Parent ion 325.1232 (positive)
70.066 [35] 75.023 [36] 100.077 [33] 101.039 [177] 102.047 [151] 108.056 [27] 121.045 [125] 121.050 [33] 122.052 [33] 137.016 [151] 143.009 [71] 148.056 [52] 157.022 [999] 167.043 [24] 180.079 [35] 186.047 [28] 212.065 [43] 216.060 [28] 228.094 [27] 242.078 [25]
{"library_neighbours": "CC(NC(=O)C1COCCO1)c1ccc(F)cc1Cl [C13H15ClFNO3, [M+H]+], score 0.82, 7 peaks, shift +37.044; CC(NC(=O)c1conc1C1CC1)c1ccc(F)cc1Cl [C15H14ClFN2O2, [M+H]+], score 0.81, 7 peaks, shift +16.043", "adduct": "[M+H]+", "candidate_formulas": "C15H18ClFN4O (+1.9 ppm), C14H23Cl2FN2O (-3.8 ppm), C18H16F4O (+6.8 ppm), C14H19F3O5 (-7.8 ppm), C18H14F2N4 (-8.4 ppm); 57 CHNOPSFCl formulas within 10 ppm", "formula": "C15H18ClFN4O", "fragments": "212.065 C11H12ClFN+; 157.022 C8H7ClF+; 148.056 C9H7FN+; 122.052 C8H7F+; 121.045 C8H6F+; 101.039 C8H5+; 75.023 C6H3+; 70.066 C4H8N+", "smiles": "Fc1cccc(Cl)c1CCN1CCOC(Cn2ccnn2)C1", "name": "4-[2-(2-chloro-6-fluorophenyl)ethyl]-2-[(1H-1,2,3-triazol-1-yl)methyl]morpholine", "instrument": "Bruker timsTOF Pro 2", "collision_energy": "40 eV", "ccs": "166.9"}
